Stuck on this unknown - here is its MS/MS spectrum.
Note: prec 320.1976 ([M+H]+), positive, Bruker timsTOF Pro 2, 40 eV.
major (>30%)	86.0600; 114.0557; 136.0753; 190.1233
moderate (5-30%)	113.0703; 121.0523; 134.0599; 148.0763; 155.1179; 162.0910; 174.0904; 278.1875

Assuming [M+H]+, what neutral mass results? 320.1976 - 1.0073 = 319.1903 Da.
17 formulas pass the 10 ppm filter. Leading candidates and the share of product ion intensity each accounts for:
C17H25N3O3 +2.3 ppm, 100%
C15H22FN7 -5.5 ppm, 87%
C11H26N7O2P +5.5 ppm, 89%
C10H22FN9O2 +7.1 ppm, 89%
The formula C17H25N3O3 best accounts for the observed fragments, at +2.3 ppm and RDBE 7.
Assign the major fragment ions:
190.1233 C12H16NO+, loss of C5H10N2O2
162.0910 C10H12NO+, loss of C7H14N2O2
136.0753 C8H10NO+, loss of C9H16N2O2
121.0523 C7H7NO+, loss of C10H19N2O2
114.0557 C5H8NO2+, loss of C12H18N2O
113.0703 C5H9N2O+, loss of C12H17NO2
86.0600 C4H8NO+, loss of C13H18N2O2
Substructure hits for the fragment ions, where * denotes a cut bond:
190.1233 *C1CCN(c2ccccc2OC)CC1
121.0523 *N(*)c1ccccc1OC
114.0557 *C(=O)CN(C)C(C)=O
86.0600 *CN(C)C(C)=O
It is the C17H25N3O3 compound drawn as COc1ccccc1N1CCC(NC(=O)CN(C)C(C)=O)CC1.
